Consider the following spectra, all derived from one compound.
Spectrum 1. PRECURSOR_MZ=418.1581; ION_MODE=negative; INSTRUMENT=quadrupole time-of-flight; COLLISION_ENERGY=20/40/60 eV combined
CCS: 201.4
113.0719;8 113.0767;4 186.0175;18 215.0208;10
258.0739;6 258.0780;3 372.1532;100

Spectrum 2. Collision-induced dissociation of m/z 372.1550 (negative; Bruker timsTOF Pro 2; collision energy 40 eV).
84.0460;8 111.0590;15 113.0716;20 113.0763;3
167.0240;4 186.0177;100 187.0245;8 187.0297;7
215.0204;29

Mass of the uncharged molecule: 373.1599 from 418.1581 as [M+HCOO]-, 373.1623 from 372.1550 as [M-H]-.
Which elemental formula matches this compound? C17H22F3N3O3
Fragment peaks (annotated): from the [M-H]- precursor, 215.0204 C9H4F3NO2-, 186.0177 C8H3F3NO-, 113.0716 C5H9N2O-, 84.0460 C4H6NO-
Candidate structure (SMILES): CC(C)Oc1ccc(CNC(=O)N2CCNC(=O)C2C)c(C(F)(F)F)c1
